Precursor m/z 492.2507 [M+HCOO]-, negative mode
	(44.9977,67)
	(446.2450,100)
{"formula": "C27H33N3O3", "fragments": "446.2450 C27H32N3O3-", "rdbe": "13", "groups": "amide; urea; benzene ring; piperidine", "smiles": "c1c(NC(=O)N2CCC(C(=O)N3CCC(C)CC3)CC2)cccc1-c1ccc2c(c1)CCO2", "instrument": "Orbitrap ID-X", "collision_energy": "NCE 15%"}
